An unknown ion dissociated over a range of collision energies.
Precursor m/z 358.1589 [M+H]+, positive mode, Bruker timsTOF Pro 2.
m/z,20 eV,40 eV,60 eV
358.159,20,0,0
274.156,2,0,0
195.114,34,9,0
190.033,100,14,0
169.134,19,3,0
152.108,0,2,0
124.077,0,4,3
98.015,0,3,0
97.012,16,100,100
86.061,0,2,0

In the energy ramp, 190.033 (C10H8NOS+) starts as the base peak and 97.012 (C5H5S+) ends as it.
FRAGMENTS	195.114 C10H15N2O2+, 190.033 C10H8NOS+, 169.134 C9H17N2O+, 97.012 C5H5S+
FORMULA	C19H23N3O2S
SMILES	C1CN(C(=O)c2cccn2Cc2cccs2)CCC1N1CCCC1=O
